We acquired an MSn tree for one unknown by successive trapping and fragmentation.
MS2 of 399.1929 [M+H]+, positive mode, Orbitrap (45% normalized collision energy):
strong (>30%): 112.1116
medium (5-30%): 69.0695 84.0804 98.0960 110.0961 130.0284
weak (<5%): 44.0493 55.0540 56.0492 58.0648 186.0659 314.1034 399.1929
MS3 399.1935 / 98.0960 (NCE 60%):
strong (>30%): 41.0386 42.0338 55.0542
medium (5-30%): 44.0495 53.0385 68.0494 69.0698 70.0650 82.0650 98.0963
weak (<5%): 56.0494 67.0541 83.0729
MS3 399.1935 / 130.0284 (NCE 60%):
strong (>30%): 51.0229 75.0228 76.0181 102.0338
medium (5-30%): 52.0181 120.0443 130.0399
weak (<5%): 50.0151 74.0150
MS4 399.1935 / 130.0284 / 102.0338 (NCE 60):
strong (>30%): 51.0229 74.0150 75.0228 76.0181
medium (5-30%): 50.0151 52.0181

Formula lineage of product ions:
C23H23N6O+, minus C17H11N5O gives C6H12N+
C23H23N6O+, minus C15H19N5 gives C8H4NO+, minus CO gives C7H4N+
FORMULA	C23H22N6O
SMILES	c1cc(-c2nc(-c3ccc4c(c3)ncn4CCN3CCCCC3)no2)ccc1C#N
NAME	4-(3-{1-[2-(PIPERIDIN-1-YL)ETHYL]-1H-1,3-BENZODIAZOL-5-YL}-1,2,4-OXADIAZOL-5-YL)BENZONITRILE
